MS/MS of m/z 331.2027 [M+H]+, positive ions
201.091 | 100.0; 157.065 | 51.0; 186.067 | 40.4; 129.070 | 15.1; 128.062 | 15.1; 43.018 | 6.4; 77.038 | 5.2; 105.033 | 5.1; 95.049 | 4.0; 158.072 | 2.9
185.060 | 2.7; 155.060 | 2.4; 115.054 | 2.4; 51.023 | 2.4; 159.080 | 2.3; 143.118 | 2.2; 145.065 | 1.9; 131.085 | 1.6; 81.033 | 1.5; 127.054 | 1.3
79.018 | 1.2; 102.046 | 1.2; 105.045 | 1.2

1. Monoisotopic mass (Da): 330.1943
2. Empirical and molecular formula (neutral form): C19H26N2O3
3. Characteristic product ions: 77.038 = phenyl
4. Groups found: alcohol; secondary amine; tertiary amine; benzene ring; morpholine; furan
5. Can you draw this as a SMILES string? CC(O)c1ccc(-c2ccc(CNCCN3CCOCC3)o2)cc1
6. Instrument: Orbitrap ID-X, MSn scans merged into one pseudo-MS2
7. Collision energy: NCE 15/20/40/60 merged
